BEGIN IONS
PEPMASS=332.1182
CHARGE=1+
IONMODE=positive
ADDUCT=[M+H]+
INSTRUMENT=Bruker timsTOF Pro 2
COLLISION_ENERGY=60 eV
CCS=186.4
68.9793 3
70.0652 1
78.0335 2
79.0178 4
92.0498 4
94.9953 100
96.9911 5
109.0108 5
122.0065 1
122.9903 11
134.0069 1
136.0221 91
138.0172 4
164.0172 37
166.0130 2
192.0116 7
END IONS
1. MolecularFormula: C15H17N5O2S
2. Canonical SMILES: Cc1nc(-c2cc(C(=O)NCc3nnc(C(C)C)[nH]3)co2)cs1
